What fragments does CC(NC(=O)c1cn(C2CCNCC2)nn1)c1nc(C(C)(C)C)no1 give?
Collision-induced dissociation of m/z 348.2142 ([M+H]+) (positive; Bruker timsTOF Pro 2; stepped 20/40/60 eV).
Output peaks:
82.066 77 C5H8N+
84.082 999 C5H10N+
151.088 132 C8H11N2O+
222.135 32 C10H16N5O+
237.135 21
265.142 63 C11H17N6O2+
348.215 576 C16H26N7O2+
